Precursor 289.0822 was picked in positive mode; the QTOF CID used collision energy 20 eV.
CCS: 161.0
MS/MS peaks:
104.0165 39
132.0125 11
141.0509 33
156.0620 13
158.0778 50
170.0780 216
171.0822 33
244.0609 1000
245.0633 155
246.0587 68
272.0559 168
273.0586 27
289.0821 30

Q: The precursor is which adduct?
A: [M+H]+
Q: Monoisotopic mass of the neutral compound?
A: 288.0744
Q: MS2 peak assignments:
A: 272.0559 C12H12F2NO2S+; 244.0609 C11H12F2NOS+; 170.0780 C9H10F2N+
Q: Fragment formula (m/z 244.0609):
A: C11H12F2NOS+
Q: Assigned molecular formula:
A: C12H14F2N2O2S
Q: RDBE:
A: 6
Q: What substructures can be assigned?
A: amide, thioether, benzene ring, aryl fluoride
Q: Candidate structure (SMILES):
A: NC(=O)CSCC(=O)NCCc1cccc(F)c1F
Q: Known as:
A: 2-[(carbamoylmethyl)sulfanyl]-N-[2-(2,3-difluorophenyl)ethyl]acetamide
